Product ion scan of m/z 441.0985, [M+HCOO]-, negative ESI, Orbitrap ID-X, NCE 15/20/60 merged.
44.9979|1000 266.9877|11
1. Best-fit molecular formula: C19H22Cl2N2O3
2. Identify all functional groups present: amide; lactam; benzene ring; aryl chloride
3. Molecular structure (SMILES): O=C(C1CC(=O)N(c2cc(Cl)cc(Cl)c2)C1)N1CC(C2CCOCC2)C1
4. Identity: 1-(3,5-dichlorophenyl)-4-[3-(oxan-4-yl)azetidine-1-carbonyl]pyrrolidin-2-one
